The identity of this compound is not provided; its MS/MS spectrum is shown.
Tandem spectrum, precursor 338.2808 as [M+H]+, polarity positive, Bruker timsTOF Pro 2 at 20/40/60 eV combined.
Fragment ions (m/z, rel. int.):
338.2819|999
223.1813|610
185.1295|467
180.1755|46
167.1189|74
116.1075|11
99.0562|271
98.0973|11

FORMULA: C19H35N3O2
SMILES: CC1(O)CCN(C(=O)NCCN2CCC3(CCCCC3)CC2)CC1
